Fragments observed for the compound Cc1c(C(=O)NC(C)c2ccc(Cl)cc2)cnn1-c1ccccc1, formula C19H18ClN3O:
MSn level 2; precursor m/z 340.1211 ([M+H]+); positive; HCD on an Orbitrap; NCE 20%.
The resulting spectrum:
peaks <- data.frame(mz = c(139.0307, 159.0916, 185.0709, 202.0974, 340.1207),
  RelativeIntensity = c(40, 2, 6, 65, 100))
